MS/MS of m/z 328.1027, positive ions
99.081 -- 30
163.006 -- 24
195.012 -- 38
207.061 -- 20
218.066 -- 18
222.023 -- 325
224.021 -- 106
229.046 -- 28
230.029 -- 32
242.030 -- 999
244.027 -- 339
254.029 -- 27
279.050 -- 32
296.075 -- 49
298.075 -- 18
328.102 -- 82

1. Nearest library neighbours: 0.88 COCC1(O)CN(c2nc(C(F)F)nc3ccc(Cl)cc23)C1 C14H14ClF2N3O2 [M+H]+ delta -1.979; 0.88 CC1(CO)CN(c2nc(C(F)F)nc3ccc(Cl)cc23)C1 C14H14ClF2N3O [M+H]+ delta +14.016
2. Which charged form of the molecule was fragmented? [M+H]+
3. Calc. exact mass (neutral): 327.0950
4. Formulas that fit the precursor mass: C15H16ClF2N3O (+1.3 ppm), C9H18ClF4N3O3 (-5.7 ppm), C16H11F2N5O (+6.9 ppm); 59 CHNOPSFCl formulas within 10 ppm
5. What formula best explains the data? C15H16ClF2N3O
6. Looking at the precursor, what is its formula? C15H17ClF2N3O+
7. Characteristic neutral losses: CH4O (methanol) to 296.075
8. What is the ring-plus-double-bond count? 8
9. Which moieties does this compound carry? methoxy; benzene ring; pyrimidine; aryl chloride
10. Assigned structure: COCC1(C)CN(c2nc(C(F)F)nc3ccc(Cl)cc23)C1
11. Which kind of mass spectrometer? Bruker timsTOF Pro 2
12. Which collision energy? 40 eV
13. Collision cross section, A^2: 173.4
